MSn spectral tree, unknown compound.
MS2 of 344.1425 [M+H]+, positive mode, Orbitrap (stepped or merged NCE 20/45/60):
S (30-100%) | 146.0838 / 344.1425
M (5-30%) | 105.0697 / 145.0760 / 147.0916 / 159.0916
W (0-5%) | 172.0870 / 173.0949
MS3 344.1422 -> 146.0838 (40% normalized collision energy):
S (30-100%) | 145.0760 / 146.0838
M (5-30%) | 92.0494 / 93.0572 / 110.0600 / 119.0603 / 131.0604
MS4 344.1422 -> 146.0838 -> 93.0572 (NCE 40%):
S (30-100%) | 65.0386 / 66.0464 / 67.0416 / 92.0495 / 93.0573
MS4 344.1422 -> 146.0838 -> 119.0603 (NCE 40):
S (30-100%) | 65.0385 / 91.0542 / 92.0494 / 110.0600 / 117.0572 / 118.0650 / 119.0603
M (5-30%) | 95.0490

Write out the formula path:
C18H22N3O2S+ -(C9H12NO2S)-> C9H10N2+ -(C3H3N)-> C6H7N+
C18H22N3O2S+ -(C9H12NO2S)-> C9H10N2+ -(C2H3)-> C7H7N2+
formula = C18H21N3O2S
smiles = Cc1ccc(S(=O)(=O)NCCc2cn3cccc(C)c3n2)c(C)c1
